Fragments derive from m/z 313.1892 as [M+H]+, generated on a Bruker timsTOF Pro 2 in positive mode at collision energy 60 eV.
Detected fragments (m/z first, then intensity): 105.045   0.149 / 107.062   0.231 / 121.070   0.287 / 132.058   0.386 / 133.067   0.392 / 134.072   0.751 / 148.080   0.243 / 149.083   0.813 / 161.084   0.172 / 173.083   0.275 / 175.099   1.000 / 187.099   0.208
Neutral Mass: 312.1811
Formula: C15H20N8
Rdbe: 10
Smiles: Cc1cn2nc(NC3CCN(Cc4cnnn4C)C3)ccc2n1
